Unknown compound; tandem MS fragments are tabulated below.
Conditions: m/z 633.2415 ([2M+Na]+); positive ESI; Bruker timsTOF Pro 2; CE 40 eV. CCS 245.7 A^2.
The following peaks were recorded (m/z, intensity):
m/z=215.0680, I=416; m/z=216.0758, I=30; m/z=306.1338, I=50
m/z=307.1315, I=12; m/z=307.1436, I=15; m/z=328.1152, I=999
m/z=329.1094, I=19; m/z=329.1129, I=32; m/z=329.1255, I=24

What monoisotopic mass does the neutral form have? 305.1263
What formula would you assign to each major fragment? 328.1152 C16H19NNaO5+
Anyone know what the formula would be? C16H19NO5
Rings/DBs: 8
Annotated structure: C1OCCN(C(=O)COc2ccc3c(c2)CCC3)C1C(=O)O
